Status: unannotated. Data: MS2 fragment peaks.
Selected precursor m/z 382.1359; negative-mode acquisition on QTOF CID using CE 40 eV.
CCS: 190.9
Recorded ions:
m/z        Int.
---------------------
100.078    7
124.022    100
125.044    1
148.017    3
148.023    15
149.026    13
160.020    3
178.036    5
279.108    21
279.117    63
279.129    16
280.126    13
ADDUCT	[M+Cl]-
NEUTRAL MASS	347.1667
PRECURSOR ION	C18H25ClN3O2S-
FORMULA	C18H25N3O2S
RDBE	8
SMILES	CC(C#N)CSc1ccccc1NC(=O)CCNC(=O)C(C)(C)C
